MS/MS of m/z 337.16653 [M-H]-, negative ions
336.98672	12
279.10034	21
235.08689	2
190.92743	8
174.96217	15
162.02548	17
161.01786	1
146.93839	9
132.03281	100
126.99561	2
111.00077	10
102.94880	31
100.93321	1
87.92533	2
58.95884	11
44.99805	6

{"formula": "C19H22N4O2", "fragments": "279.10034 C16H13N3O2-; 132.03281 C7H4N2O-", "smiles": "CN(C)Cc1noc2ccc(NC(=O)NCCc3ccccc3)cc12", "instrument": "Orbitrap ID-X, MSn scans merged into one pseudo-MS2", "collision_energy": "stepped or merged NCE 15/20/40/45/60"}
